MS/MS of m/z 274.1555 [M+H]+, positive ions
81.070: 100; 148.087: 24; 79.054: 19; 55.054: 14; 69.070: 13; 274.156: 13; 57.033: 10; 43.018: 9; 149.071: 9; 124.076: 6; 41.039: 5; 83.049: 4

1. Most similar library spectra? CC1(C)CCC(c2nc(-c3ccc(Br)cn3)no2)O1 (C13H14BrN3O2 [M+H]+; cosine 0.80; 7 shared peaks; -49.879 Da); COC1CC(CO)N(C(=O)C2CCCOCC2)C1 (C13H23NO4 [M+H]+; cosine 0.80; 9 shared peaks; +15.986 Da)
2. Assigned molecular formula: C15H19N3O2
3. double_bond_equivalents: 8
4. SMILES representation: Cc1cc(C)nc(-c2noc(C3CCCOCC3)n2)c1
5. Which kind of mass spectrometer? Orbitrap ID-X
6. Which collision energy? NCE 45
